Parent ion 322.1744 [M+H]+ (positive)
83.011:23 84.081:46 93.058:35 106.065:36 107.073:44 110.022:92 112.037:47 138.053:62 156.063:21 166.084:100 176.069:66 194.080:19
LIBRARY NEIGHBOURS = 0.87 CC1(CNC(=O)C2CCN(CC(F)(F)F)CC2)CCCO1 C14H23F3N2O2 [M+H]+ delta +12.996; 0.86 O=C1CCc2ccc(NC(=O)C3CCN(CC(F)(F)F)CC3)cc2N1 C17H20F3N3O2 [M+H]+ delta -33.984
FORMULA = C14H22F3N3O2
GROUPS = amide, lactam, tertiary amine, piperidine, trifluoromethyl
SMILES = O=C(NC1CCCCNC1=O)C1CCN(CC(F)(F)F)CC1
INSTRUMENT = Bruker timsTOF Pro 2
COLLISION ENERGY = 60 eV
CCS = 170.9
